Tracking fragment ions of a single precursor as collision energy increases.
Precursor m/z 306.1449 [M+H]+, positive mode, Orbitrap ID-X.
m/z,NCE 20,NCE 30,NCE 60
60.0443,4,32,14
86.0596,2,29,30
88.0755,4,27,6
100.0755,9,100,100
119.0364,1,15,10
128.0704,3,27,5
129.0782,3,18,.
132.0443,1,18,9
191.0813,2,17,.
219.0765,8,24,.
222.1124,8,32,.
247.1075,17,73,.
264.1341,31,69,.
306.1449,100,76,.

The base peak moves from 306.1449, C15H20N3O4+, at the lowest energy to 100.0755, C5H10NO+, at the highest.
Give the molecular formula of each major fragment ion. 264.1341 C13H18N3O3+, 247.1075 C13H15N2O3+, 222.1124 C12H16NO3+, 219.0765 C11H11N2O3+, 191.0813 C10H11N2O2+, 132.0443 C8H6NO+, 129.0782 C6H11NO2+, 128.0704 C6H10NO2+
Formula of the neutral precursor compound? C15H19N3O4
Top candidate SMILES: CC(=O)NN=Cc1ccc(OCC(=O)N2CCOCC2)cc1
Compound: N'-{4-[2-(4-morpholinyl)-2-oxoethoxy]benzylidene}acetohydrazide
